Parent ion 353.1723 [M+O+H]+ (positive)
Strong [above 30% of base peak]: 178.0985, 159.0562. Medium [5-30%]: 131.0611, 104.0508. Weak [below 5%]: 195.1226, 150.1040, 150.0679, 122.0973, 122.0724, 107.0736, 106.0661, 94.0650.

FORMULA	C18H20N6O
FRAGMENTS	159.0562 C9H7N2O+; 131.0611 C8H7N2+; 104.0508 C7H6N+
SMILES	CCNc1cc2c(nn1)CCN(C(=O)c1cc(C)cc3c[nH]nc13)C2
INSTRUMENT	Bruker timsTOF Pro 2
COLLISION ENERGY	40 eV
CCS	191.1
